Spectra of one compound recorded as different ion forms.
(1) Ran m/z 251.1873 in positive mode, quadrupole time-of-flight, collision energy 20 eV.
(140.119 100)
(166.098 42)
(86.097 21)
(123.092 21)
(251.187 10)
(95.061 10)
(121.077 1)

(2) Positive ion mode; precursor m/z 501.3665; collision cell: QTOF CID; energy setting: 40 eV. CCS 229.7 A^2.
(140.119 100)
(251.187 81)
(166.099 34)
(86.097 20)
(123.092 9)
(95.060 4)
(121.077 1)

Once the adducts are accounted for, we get 250.1800 from 251.1873 as [M+H]+; 250.1796 from 501.3665 as [2M+H]+.
Question: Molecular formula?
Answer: C13H22N4O
Question: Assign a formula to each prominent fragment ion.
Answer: from the [2M+H]+ precursor, 251.187 C13H23N4O+; 166.099 C8H12N3O+; 140.119 C7H14N3+; 123.092 C7H11N2+; 86.097 C5H12N+
Question: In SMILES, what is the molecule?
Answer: Cc1[nH]ncc1CCCNC(=O)NC1CCCC1
